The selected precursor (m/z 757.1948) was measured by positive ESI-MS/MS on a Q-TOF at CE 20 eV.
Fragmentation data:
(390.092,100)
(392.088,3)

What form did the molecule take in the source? [2M+Na]+. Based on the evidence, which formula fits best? C16H21N3O3S2. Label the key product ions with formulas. 390.092 C16H21N3NaO3S2+.
